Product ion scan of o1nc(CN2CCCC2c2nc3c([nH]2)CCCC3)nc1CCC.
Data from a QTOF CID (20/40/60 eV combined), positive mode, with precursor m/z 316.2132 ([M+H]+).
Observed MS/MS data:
{"moz": [82.0653,123.0920,125.0713,135.0916,147.0922,162.1152,163.1232,173.1074,175.1234,194.1294,204.1501,316.2138], "intensity": [69,68,4,4,7,5,15,4,28,100,30,77], "assignment": ["C5H8N+","C7H11N2+","C6H9N2O+","C8H11N2+","C9H11N2+","C10H14N2+","C10H15N2+","C11H13N2+","C11H15N2+","C10H16N3O+","C12H18N3+","C17H26N5O+"]}
